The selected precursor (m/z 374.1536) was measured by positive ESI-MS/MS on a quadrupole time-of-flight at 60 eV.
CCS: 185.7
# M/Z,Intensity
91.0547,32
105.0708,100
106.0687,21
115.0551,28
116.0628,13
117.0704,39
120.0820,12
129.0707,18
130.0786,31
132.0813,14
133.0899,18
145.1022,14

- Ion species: [M+H]+
- Formula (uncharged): C19H23N3O3S
- Which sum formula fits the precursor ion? C19H24N3O3S+
- Peaks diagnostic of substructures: 91.0547 = benzyl/tropylium
- Structure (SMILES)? c1(C)ccccc1C1(CNC(=O)NCc2ccc(S(N)(=O)=O)cc2)CC1
